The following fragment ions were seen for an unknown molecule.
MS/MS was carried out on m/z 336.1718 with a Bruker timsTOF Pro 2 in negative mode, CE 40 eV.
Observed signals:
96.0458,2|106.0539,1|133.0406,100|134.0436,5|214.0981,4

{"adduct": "[M-H]-", "neutral_mass": "337.1790", "precursor_ion": "C20H22N3O2-", "fragments": "214.0981 C12H12N3O-; 133.0406 C7H5N2O-", "formula": "C20H23N3O2", "rdbe": "11", "smiles": "CC(Nc1ccccc1NC(=O)C1CCCC(=O)N1)c1ccccc1", "name": "6-oxo-N-{2-[(1-phenylethyl)amino]phenyl}piperidine-2-carboxamide"}
